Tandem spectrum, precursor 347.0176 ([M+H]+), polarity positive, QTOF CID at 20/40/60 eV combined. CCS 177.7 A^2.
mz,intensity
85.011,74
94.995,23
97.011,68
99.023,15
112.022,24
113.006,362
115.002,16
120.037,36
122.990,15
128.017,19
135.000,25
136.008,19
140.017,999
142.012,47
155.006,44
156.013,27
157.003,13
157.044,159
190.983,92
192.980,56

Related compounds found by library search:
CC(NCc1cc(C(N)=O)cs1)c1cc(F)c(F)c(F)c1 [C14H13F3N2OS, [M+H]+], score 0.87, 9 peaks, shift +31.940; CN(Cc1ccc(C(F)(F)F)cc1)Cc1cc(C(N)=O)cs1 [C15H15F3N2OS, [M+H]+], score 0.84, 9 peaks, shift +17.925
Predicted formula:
C14H13Cl2FN2OS
Ion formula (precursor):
C14H14Cl2FN2OS+
Which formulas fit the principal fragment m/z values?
157.044 C6H9N2OS+; 140.017 C6H6NOS+; 113.006 C5H5OS+
Which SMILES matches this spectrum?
CC(NCc1cc(C(N)=O)cs1)c1cc(F)c(Cl)cc1Cl
